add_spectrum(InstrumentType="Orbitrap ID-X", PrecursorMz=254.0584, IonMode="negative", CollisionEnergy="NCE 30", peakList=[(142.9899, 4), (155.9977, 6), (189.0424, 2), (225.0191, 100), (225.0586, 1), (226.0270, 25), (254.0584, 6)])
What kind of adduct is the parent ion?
[M-H]-
Deduce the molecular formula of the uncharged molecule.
C12H14ClNO3
Key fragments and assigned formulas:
226.0270 C10H9ClNO3-, 225.0191 C10H8ClNO3-, 155.9977 C7H5ClO2-, 142.9899 C6H4ClO2-
Which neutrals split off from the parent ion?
C2H4 (ethylene) to 226.0270
Which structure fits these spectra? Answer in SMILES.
CCOc1cc(C(=O)NC2CC2)cc(Cl)c1O
